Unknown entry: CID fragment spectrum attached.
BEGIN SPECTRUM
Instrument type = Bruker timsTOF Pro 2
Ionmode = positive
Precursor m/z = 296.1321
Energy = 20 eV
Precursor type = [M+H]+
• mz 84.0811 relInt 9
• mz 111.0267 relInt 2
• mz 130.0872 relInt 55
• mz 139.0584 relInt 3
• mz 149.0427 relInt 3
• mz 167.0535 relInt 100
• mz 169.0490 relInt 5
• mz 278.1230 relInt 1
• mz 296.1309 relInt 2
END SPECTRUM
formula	C15H21NO3S
smiles	Cc1ccc(CCCC(=O)N2CCCCC2C(=O)O)s1
name	1-[4-(5-methylthiophen-2-yl)butanoyl]piperidine-2-carboxylic acid
